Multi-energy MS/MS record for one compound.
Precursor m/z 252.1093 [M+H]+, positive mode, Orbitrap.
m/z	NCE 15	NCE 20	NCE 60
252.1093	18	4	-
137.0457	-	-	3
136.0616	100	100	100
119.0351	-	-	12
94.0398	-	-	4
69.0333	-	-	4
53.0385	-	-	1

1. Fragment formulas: 136.0616 C5H6N5+, 119.0351 C5H3N4+
2. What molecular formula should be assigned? C10H13N5O3
3. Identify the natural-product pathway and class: Carbohydrates > Nucleosides > Purine nucleos(t)ides
4. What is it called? Cordycepin
5. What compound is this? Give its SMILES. C1(CO)CC(O)C(n2cnc3c(N)ncnc32)O1
6. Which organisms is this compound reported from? Cordyceps militaris, Ophiocordyceps sinensis, Aspergillus nidulans
